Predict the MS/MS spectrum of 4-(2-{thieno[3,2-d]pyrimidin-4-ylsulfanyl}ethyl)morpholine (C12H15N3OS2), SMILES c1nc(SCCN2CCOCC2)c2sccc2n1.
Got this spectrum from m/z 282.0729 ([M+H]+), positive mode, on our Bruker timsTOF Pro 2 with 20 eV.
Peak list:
114.0917 = 1.000, 195.0050 = 0.832, 197.0009 = 0.091, 282.0729 = 0.225
CCS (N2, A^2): 157.9
